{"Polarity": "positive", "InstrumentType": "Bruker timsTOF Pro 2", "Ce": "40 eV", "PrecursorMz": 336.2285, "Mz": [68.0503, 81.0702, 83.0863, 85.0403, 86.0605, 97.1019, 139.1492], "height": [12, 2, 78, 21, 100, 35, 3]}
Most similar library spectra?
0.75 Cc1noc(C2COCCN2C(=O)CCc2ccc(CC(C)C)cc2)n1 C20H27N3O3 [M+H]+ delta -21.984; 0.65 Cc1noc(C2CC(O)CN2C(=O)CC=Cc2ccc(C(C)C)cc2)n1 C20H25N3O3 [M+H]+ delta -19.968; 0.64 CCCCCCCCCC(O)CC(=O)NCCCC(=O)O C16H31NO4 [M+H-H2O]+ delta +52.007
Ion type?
[M+H]+
Formula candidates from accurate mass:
C18H29N3O3 (+1.0 ppm), C16H26FN7 (-6.4 ppm), C15H33N3O3S (-9.1 ppm); 16 CHNOPSFCl formulas within 10 ppm
MolecularFormula:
C18H29N3O3
Note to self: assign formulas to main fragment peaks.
97.1019 C7H13+; 86.0605 C4H8NO+; 85.0403 C3H5N2O+; 83.0863 C6H11+; 68.0503 C4H6N+
Structural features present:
amide; alcohol; pyrrolidine
Molecular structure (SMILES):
C1(O)CC(c2nnc(C)o2)N(C(=O)C2CCC(CCCC)CC2)C1
